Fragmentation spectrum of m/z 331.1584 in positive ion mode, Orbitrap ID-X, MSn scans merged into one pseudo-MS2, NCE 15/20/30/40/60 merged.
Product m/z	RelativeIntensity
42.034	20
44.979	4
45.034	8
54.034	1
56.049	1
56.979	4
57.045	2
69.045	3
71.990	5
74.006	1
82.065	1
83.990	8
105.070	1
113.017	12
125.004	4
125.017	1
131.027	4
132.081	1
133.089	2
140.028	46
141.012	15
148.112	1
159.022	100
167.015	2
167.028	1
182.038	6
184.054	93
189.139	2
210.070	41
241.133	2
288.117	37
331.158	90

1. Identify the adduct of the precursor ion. [M+H]+
2. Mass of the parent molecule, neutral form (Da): 330.1514
3. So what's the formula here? C17H22N4OS
4. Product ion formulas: 288.117 C15H18N3OS+, 210.070 C9H12N3OS+, 184.054 C7H10N3OS+, 140.028 C5H6N3S+, 42.034 C2H4N+
5. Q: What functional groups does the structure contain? amide; aniline nitrogen; benzene ring; piperazine; thiazole
6. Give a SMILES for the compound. CNc1nc(C(=O)N2CCN(c3cccc(C)c3C)CC2)cs1
